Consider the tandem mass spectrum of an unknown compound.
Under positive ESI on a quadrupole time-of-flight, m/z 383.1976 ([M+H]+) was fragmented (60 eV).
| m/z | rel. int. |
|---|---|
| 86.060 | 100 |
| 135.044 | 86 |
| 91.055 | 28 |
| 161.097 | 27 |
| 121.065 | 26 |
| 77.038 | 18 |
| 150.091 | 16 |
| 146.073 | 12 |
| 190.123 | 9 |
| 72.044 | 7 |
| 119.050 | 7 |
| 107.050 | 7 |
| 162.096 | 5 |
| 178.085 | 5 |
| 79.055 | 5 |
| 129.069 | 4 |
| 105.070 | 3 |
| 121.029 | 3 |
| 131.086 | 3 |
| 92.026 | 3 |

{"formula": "C22H26N2O4", "smiles": "COc1ccccc1C1CCN(C(=O)c2ccccc2OCC(=O)N(C)C)C1"}
